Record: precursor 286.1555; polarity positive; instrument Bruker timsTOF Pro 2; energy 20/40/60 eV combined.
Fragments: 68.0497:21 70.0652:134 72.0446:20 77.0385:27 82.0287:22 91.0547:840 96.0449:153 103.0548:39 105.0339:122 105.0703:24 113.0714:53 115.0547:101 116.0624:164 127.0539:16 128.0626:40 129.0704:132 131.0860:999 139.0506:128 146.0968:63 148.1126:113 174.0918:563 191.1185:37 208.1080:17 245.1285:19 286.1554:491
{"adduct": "[M+H]+", "formula": "C16H19N3O2", "smiles": "Cc1cc(CNC(=O)N2CCCC2c2ccccc2)on1"}
